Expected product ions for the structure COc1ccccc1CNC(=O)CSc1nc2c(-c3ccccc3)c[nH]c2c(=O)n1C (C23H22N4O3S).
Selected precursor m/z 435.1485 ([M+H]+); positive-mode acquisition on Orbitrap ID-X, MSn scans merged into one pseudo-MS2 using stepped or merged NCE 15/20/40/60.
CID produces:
strong (>30%): 298.0648 [C15H12N3O2S+] 169.0760 215.0816
medium (5-30%): 197.0709 115.0541 435.1490 [C23H23N4O3S+] 91.0540 [C7H7+] 121.0645 [C8H9O+]
